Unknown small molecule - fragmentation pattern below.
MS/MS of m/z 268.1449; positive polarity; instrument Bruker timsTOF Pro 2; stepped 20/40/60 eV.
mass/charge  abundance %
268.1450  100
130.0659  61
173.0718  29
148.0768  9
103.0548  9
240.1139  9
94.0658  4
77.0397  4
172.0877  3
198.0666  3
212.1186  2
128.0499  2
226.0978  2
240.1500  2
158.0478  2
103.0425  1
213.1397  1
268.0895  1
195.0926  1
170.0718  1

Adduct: [M+H]+
Formula: C16H17N3O
Smiles: CCc1ccccc1-c1noc(C2(C#N)CCCC2)n1
